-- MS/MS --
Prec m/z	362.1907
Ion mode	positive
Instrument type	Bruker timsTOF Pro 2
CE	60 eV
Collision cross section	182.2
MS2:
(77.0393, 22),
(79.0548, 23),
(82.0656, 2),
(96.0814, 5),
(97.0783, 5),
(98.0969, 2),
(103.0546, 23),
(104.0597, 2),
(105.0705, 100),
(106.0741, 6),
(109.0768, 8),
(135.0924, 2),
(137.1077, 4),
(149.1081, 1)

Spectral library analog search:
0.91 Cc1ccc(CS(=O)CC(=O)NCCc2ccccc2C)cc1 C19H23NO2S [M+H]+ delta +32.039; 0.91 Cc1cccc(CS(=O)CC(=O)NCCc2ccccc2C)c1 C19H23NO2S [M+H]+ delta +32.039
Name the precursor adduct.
[M+H]+
Which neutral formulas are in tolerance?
C19H27N3O2S (+2.8 ppm), C15H27N3O7 (-4.1 ppm), C10H26F2N7O3P (+8.7 ppm); 53 CHNOPSFCl formulas within 10 ppm
Assigned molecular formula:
C19H27N3O2S
Which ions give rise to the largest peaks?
109.0768 C6H9N2+; 105.0705 C8H9+; 103.0546 C8H7+; 79.0548 C6H7+; 77.0393 C6H5+
Informative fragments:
77.0393 = phenyl
SMILES:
Cc1ccc(S(=O)(=O)N2CCC(Cn3nc(C)cc3C)CC2)c(C)c1
